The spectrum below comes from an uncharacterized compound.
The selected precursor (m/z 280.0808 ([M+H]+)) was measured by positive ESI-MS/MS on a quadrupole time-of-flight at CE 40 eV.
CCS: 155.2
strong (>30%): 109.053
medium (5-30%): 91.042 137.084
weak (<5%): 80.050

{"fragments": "137.084 C8H11NO+, 109.053 C6H7NO+", "formula": "C14H14FNO2S", "rdbe": "8", "smiles": "O(CC)c1cccc(CS(=O)c2cccc(F)c2)n1"}
